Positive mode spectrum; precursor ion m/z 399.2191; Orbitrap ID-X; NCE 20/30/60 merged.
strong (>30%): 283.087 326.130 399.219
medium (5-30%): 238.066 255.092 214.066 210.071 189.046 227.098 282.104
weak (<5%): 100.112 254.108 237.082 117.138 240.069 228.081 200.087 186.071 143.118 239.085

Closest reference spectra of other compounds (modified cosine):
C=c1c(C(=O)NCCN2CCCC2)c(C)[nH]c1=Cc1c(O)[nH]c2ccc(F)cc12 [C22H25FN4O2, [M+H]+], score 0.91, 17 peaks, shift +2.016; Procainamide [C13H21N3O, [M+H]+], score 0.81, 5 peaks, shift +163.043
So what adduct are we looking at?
[M+H]+
Candidate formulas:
C22H27FN4O2 (0.0 ppm), C21H31FO6 (+3.4 ppm), C12H28F2N10OS (-4.5 ppm); 34 CHNOPSFCl formulas within 5 ppm
Candidate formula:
C22H27FN4O2
Suggested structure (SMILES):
CCN(CC)CCNC(=O)c1c(C)[nH]c(C=C2C(=O)Nc3ccc(F)cc32)c1C
Library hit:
Sunitinib
